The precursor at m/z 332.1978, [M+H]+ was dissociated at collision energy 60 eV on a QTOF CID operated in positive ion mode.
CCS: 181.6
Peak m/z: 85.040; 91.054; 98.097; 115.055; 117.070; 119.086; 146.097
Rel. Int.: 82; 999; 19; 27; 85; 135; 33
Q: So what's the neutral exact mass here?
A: 331.1896
Q: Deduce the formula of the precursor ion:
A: C18H26N3O3+
Q: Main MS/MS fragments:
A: 146.097 C10H12N+, 119.086 C9H11+, 117.070 C9H9+, 91.054 C7H7+, 85.040 C3H5N2O+
Q: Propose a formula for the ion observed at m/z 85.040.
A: C3H5N2O+
Q: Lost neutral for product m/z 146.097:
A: C8H14N2O3
Q: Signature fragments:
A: 91.054 = benzyl/tropylium
Q: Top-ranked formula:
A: C18H25N3O3
Q: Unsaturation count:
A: 8
Q: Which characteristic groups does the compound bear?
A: amide; alcohol; urea; benzene ring; piperidine
Q: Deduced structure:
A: c1(C2CCN(CC(=O)N3CC(C)CC(O)C3)C(=O)N2)ccccc1
